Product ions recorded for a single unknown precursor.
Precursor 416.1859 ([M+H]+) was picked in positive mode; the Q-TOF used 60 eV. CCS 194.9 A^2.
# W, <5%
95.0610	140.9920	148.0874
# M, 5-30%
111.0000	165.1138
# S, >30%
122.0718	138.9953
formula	C21H26ClN5O2
smiles	CCC(C)C(NC(=O)c1ccc(Cl)cc1)C(=O)N1CCN(c2cnccn2)CC1
name	4-chloro-N-{3-methyl-1-oxo-1-[4-(pyrazin-2-yl)piperazin-1-yl]pentan-2-yl}benzamide
